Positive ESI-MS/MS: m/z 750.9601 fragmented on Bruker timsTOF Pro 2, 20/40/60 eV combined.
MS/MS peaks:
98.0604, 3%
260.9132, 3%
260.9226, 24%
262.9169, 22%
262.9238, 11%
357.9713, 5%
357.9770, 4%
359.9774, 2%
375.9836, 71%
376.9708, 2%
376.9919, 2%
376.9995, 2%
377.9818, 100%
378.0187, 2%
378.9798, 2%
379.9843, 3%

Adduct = [2M+H]+
Formula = C13H14BrNO5S
Name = 1-(4-bromo-3-methanesulfonylbenzoyl)pyrrolidine-3-carboxylic acid
Smiles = CS(=O)(=O)c1cc(C(=O)N2CCC(C(=O)O)C2)ccc1Br
